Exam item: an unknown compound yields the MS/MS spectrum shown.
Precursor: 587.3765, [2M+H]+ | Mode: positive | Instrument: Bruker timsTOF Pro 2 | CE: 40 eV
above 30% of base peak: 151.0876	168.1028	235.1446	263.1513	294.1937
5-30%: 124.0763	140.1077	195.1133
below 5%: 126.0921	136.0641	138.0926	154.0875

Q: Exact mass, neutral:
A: 293.1852
Q: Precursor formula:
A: C28H47N10O4+
Q: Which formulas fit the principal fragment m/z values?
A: 294.1937 C14H24N5O2+, 263.1513 C13H19N4O2+, 168.1028 C9H14NO2+
Q: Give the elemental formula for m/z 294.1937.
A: C14H24N5O2+
Q: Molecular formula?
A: C14H23N5O2
Q: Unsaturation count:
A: 6
Q: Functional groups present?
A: amide; secondary amine; morpholine
Q: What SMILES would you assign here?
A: CNC(C)c1cn(CC(=O)N2CCOCC2C2CC2)nn1
Q: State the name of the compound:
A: 1-(3-cyclopropylmorpholin-4-yl)-2-{4-[1-(methylamino)ethyl]-1H-1,2,3-triazol-1-yl}ethan-1-one
